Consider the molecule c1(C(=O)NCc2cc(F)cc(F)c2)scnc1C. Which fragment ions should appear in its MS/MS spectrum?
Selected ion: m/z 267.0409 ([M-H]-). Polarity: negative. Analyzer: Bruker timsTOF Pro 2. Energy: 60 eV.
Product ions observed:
Large [above 30% of base peak] at m/z 70.9966.
Medium [5-30%] at m/z 93.0148 [C6H2F-].
Small [below 5%] at m/z 73.0090; 98.0065 [C4H4NS-]; 113.0214 [C6H3F2-].
CCS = 157.0
